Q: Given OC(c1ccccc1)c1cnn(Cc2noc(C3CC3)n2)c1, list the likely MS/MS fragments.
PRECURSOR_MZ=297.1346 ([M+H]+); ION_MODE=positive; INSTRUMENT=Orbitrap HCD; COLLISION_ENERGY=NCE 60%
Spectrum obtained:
68.0494 / 51
69.0334 / 100
79.0541 / 97 (C6H7+)
95.0491 / 42
105.0334 / 80 (C7H5O+)
115.0542 / 55
123.0665 / 52 (C5H7N4+)
140.0495 / 77 (C10H6N+)
157.0760 / 88 (C10H9N2+)
169.0761 / 42 (C11H9N2+)
187.0867 / 42 (C11H11N2O+)
229.1086 / 66 (C12H13N4O+)
